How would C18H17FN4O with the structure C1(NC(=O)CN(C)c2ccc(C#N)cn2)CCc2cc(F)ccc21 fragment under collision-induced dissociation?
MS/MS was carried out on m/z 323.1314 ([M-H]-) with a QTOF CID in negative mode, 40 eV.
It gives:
strong [30-100%]:
103.0304
medium [5-30%]:
131.0488; 132.0566; 133.0462; 146.0721; 157.0286
weak [0-5%]:
95.0313; 148.0562
Ion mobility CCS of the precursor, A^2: 178.0
